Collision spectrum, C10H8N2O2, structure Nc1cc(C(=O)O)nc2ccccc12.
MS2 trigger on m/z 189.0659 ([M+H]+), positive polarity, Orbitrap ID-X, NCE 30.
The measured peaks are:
161.0709 999 C9H9N2O+
189.0659 103 C10H9N2O2+
116.0495 89
143.0604 64 C9H7N2+
